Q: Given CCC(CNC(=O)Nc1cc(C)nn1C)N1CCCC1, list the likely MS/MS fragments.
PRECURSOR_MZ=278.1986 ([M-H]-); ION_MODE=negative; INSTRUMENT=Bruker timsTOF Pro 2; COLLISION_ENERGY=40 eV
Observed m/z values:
110.0724 100 C5H8N3-
108.0565 11 C5H6N3-
95.0488 62
CCS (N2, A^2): 176.5
